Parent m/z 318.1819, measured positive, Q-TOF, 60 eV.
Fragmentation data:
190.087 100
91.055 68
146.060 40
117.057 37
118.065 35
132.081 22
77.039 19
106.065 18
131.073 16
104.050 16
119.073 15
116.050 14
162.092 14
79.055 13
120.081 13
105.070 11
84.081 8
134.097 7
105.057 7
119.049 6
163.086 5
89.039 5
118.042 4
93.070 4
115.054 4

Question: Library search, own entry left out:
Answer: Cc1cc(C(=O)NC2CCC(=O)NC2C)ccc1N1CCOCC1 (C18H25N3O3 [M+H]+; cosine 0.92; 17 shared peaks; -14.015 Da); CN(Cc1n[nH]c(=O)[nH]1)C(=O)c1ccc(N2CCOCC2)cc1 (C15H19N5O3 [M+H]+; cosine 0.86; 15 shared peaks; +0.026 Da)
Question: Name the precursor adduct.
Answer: [M+H]+
Question: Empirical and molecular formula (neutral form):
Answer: C17H23N3O3
Question: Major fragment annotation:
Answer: 190.087 C11H12NO2+; 146.060 C9H8NO+; 132.081 C9H10N+; 131.073 C9H9N+; 118.065 C8H8N+; 117.057 C8H7N+; 106.065 C7H8N+; 77.039 C6H5+
Question: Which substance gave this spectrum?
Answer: 4-(morpholin-4-yl)-N-(2-oxoazepan-3-yl)benzamide
Question: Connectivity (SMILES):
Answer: O=C(NC1CCCCNC1=O)c1ccc(N2CCOCC2)cc1
